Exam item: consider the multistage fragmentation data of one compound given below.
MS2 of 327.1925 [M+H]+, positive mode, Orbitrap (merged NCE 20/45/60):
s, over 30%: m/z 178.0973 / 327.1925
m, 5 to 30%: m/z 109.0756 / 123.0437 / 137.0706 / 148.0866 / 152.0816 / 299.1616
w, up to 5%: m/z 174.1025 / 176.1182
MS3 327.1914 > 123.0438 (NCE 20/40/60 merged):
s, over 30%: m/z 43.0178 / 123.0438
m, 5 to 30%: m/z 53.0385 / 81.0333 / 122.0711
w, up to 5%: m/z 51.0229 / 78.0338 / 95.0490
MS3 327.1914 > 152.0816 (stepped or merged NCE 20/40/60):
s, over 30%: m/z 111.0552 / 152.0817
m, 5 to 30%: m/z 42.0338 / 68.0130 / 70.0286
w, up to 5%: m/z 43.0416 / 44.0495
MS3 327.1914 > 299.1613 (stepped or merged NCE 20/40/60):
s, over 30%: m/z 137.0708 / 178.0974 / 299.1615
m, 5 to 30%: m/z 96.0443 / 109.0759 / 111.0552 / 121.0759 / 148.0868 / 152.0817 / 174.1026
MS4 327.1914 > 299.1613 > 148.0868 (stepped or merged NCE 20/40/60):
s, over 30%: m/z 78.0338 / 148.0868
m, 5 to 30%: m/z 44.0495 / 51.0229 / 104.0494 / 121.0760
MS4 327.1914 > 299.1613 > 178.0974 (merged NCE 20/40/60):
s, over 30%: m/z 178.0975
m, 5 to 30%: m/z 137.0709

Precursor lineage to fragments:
C17H23N6O+ -(C10H13N3)-> C7H10N3O+
C17H23N6O+ -(C2H4)-> C15H19N6O+ -(C7H9N3O)-> C8H10N3+
C17H23N6O+ -(C2H4)-> C15H19N6O+ -(C6H7N3)-> C9H12N3O+
Q: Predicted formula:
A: C17H22N6O
Q: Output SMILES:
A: COc1cc(N2CCN(c3cc(C4CCC4)ncn3)CC2)ncn1
